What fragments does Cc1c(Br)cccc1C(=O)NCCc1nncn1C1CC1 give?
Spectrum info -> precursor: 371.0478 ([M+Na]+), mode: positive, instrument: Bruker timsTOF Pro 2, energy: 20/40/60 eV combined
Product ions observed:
peaks:
  86.097: 103
  90.046: 70  # C7H6+
  168.966: 126  # C7H6Br+
  196.961: 842  # C8H6BrO+
  254.018: 272
  267.002: 60
  371.049: 999  # C15H17BrN4NaO+
CCS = 182.0
